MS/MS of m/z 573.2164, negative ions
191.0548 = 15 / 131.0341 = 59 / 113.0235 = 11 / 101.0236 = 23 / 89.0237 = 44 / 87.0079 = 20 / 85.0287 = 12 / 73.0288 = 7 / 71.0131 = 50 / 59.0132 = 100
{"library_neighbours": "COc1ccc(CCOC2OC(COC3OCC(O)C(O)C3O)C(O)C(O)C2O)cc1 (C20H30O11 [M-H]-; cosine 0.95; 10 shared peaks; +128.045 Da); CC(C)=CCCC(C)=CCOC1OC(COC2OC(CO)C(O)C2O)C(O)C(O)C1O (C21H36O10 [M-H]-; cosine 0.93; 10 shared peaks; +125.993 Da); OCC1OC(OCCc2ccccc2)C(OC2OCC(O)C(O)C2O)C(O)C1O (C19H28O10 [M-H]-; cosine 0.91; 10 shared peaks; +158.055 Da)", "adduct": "[M+HCOO]-", "formula": "C25H36O12", "rdbe": "8", "groups": "alcohol, glycoside, alkyne", "smiles": "C(#CC#CC=CCCC(CCO)OC1OC(CO)C(O)C(O)C1OC1OCC(O)C(O)C1O)C=CCO", "name": "Coreoside b", "instrument": "Orbitrap ID-X", "collision_energy": "NCE 60"}
